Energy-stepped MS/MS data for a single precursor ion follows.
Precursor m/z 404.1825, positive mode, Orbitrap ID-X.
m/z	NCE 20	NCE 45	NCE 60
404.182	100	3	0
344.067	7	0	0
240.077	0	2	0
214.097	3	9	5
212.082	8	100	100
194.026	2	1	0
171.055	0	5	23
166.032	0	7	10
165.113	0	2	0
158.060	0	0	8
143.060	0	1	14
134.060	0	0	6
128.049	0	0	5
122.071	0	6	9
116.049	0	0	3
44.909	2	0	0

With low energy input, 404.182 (C21H22N7O2+) is the prominent product ion; with high energy input, 212.082 (C12H10N3O+) is.
ADDUCT: [M+H]+
FRAGMENTS: 212.082 C12H10N3O+; 171.055 C10H7N2O+; 143.060 C9H7N2+
FORMULA: C21H21N7O2
SMILES: Cc1nnc(-c2ccc3ccn(CC(=O)N4CCN(c5ncccn5)CC4)c3c2)o1
NAME: 2-[6-(5-METHYL-1,3,4-OXADIAZOL-2-YL)-1H-INDOL-1-YL]-1-[4-(PYRIMIDIN-2-YL)PIPERAZIN-1-YL]ETHAN-1-ONE
